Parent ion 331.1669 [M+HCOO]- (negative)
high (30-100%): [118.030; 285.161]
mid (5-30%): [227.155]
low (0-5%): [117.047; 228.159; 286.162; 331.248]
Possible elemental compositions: C17H22N2O2 (+2.0 ppm), C15H27O3P (-3.8 ppm), C12H23ClN6 (+5.0 ppm); 16 CHNOPSFCl formulas within 10 ppm
Give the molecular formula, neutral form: C17H22N2O2
From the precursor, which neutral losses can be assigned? CH2O2 (formic acid from the adduct) to 285.161
Annotated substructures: amide; nitrile; benzene ring; long alkyl chain
Enter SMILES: c1ccc(OCC(=O)NC2CCCCCCC2)cc1C#N
MS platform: Bruker timsTOF Pro 2
Energy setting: 20/40/60 eV combined
CCS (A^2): 183.4
